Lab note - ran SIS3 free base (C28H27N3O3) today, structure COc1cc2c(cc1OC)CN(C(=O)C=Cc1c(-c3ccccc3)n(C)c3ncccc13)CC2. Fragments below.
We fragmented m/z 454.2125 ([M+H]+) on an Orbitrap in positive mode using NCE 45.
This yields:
M/Z | RelativeIntensity (%) | assignment
:--- | :--- | :---
261.102 | 100.0 | C17H13N2O+
263.118 | 17.7 | C17H15N2O+
233.107 | 9.4 | C16H13N2+
235.123 | 4.3 | C16H15N2+
192.102 | 3.5 | C11H14NO2+
218.084 | 3.4 | C15H10N2+
234.115 | 2.7 | C16H14N2+
